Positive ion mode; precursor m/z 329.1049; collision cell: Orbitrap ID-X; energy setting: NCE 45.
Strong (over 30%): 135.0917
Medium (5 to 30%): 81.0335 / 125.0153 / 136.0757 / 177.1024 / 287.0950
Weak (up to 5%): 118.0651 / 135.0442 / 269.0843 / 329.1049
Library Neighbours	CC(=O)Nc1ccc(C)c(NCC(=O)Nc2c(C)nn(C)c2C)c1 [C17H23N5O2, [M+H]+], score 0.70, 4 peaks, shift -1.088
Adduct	[M+H]+
Neutral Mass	328.0979
Candidate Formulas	C18H17ClN2O2 (-0.7 ppm), C11H16F4N4OS (-1.4 ppm), C13H17ClF4N2O (+3.3 ppm), C8H17F5N4O2S (-4.9 ppm); 32 CHNOPSFCl formulas within 5 ppm
Formula	C18H17ClN2O2
Fragments	287.0950 C16H16ClN2O+; 136.0757 C8H10NO+; 135.0917 C8H11N2+
Rdbe	11
Smiles	CC(=O)N1CCc2ccc(NC(=O)Cc3ccc(Cl)cc3)cc21
